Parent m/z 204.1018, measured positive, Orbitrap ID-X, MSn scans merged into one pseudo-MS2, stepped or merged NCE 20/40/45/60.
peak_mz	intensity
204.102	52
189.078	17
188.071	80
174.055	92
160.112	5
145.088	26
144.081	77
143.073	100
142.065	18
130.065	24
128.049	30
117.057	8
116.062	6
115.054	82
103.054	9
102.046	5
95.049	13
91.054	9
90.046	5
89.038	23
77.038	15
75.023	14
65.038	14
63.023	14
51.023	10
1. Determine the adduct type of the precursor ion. [M+H]+
2. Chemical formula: C12H13NO2
3. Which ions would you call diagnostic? 77.038 = phenyl
4. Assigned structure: N1=C(C)C(C)(C)c2c1cccc2C(=O)O
